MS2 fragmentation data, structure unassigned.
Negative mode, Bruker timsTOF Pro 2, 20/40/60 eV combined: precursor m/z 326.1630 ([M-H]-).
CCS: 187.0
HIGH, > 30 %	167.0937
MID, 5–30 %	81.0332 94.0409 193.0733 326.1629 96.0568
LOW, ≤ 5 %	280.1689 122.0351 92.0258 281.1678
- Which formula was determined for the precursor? C17H20N5O2-
- Which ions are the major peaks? 193.0733 C8H9N4O2-, 167.0937 C7H11N4O-, 96.0568 C4H6N3-, 94.0409 C4H4N3-
- Determine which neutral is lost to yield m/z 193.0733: C9H11N
- Candidate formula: C17H21N5O2
- What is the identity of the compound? 2-(3-{[(2,3-dihydro-1H-inden-1-yl)carbamoyl]amino}-1H-pyrazol-1-yl)-N-ethylacetamide
- In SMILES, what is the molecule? CCNC(=O)Cn1ccc(NC(=O)NC2CCc3ccccc32)n1
